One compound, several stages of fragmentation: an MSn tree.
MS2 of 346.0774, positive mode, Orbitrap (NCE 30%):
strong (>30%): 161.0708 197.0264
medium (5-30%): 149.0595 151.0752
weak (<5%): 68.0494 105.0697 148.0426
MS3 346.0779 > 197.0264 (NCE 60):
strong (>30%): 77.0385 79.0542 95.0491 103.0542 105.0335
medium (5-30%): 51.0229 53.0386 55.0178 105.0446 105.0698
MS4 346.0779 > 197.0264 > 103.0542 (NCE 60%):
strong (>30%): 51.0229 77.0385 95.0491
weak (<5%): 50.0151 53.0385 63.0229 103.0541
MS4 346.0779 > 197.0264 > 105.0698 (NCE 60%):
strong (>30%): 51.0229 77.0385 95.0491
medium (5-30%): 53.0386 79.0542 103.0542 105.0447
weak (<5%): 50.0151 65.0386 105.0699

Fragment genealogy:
C14H20NO5S2+ -(C5H11NO2S)-> C9H9O3S+ -(CH2O3S)-> C8H7+
C14H20NO5S2+ -(C5H11NO2S)-> C9H9O3S+ -(CO3S)-> C8H9+
Q: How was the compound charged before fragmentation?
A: [M+H]+
Q: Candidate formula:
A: C14H19NO5S2
Q: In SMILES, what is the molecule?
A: C1(S(C)(=O)=O)CCN(S(=O)(=O)c2ccc3c(c2)CCCO3)C1
